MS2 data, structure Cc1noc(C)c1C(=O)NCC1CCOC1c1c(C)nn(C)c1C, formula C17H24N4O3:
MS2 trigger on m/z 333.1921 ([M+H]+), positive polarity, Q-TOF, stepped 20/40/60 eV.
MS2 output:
```
- 82.030/18
- 83.050/100
- 111.092/36
- 124.040/31
- 165.140/11
- 181.134/47
- 193.134/40
- 223.108/42
```
